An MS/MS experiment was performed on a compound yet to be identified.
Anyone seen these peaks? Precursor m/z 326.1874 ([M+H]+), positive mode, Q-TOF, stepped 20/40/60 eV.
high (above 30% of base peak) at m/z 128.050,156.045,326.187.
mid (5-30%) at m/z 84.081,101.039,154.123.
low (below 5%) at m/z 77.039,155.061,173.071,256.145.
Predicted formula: C19H23N3O2. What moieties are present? amide; benzene ring; pyridine; piperidine. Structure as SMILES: CC(C)C(=O)N1CCC(NC(=O)c2cccc3cccnc23)CC1.
